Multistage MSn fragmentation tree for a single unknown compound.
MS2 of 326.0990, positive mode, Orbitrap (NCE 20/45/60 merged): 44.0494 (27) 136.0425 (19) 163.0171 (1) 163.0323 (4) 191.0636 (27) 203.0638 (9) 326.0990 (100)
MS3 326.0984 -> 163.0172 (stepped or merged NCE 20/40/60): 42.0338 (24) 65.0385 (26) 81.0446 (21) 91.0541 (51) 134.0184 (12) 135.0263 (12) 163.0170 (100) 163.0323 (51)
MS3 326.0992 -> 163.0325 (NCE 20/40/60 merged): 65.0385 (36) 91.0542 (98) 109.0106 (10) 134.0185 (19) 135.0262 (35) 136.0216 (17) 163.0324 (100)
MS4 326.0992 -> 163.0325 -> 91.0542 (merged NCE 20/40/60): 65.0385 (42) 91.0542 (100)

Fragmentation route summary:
C14H20N3O2S2+ -(C6H13NO2S)-> C8H7N2S+
{"adduct": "[M+H]+", "formula": "C14H19N3O2S2", "smiles": "CCS(=O)(=O)NCCn1nc(-c2ccsc2)cc1C1CC1"}
